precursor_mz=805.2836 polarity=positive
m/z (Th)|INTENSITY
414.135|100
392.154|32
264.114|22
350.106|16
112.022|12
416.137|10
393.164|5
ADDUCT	[2M+Na]+
FORMULA	C21H21N5OS
GROUPS	amide, benzene ring, pyridine, pyrazole, thiazole
SMILES	Cc1csc(CNC(=O)c2cc(-c3ccccc3)nc3c2cnn3C(C)C)n1
INSTRUMENT	Bruker timsTOF Pro 2
COLLISION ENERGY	60 eV
CCS	267.8
